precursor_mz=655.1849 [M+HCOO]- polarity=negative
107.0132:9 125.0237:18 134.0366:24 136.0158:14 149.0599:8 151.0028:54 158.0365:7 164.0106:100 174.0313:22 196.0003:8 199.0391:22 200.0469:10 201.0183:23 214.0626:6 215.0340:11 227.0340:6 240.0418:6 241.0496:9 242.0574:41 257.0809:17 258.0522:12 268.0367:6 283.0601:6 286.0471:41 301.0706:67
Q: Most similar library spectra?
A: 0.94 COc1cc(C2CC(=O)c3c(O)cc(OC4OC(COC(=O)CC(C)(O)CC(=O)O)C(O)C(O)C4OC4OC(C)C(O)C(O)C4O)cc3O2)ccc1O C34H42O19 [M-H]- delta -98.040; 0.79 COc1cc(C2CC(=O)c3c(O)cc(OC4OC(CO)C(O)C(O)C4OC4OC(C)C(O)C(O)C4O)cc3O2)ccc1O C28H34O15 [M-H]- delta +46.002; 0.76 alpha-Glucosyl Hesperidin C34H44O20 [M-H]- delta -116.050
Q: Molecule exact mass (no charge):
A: 610.1898
Q: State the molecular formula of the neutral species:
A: C28H34O15
Q: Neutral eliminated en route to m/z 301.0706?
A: C13H22O11
Q: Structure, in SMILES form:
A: COc1ccc(C2CC(=O)c3c(O)cc(OC4OC(COC5OC(C)C(O)C(O)C5O)C(O)C(O)C4O)cc3O2)cc1O
Q: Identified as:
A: hesperidin
Q: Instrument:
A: Orbitrap ID-X
Q: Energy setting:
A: NCE 60%
